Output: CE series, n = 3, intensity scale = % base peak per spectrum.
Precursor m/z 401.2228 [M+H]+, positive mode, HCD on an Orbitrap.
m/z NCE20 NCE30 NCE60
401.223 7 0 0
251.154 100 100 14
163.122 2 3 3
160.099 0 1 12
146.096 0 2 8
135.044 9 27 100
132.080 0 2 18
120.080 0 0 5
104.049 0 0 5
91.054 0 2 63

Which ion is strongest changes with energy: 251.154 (C17H19N2+) at the low end, 135.044 (C8H7O2+) at the high end.
1. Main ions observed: 251.154 C17H19N2+, 160.099 C10H12N2+, 135.044 C8H7O2+, 132.080 C9H10N+, 91.054 C7H7+
2. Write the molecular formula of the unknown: C26H28N2O2
3. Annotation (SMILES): COc1ccc(C(=O)CC(c2ccccc2)N2CCN(c3ccccc3)CC2)cc1
